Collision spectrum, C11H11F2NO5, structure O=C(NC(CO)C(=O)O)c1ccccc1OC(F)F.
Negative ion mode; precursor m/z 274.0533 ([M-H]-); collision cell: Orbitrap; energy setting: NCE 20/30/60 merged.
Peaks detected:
S (>30%) at m/z 93.034 [C6H5O-]; 150.055 [C8H8NO2-]; 162.055 [C9H8NO2-]; 194.044 [C9H8NO4-]; 244.041 [C10H8F2NO4-].
M (5-30%) at m/z 41.998 [CNO-]; 132.044 [C8H6NO-]; 135.044 [C8H7O2-]; 136.039 [C7H6NO2-]; 180.065 [C9H10NO3-]; 226.030 [C10H6F2NO3-]; 274.051 [C11H10F2NO5-].
